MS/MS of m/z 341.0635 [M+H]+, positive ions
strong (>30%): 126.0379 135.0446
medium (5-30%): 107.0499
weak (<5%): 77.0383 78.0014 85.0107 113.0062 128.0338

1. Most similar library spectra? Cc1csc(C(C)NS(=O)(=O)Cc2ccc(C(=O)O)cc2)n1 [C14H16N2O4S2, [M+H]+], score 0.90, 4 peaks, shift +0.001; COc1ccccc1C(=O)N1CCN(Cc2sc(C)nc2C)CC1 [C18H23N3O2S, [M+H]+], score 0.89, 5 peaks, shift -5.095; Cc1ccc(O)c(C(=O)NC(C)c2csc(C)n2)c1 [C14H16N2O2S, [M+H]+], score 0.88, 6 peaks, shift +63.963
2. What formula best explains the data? C14H16N2O4S2
3. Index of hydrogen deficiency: 8
4. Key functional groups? amide; methoxy; sulfonamide; benzene ring; thiophene
5. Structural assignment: CNS(=O)(=O)c1ccc(CNC(=O)c2cccc(OC)c2)s1
6. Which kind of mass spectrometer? Bruker timsTOF Pro 2
7. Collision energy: 40 eV
8. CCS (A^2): 183.8
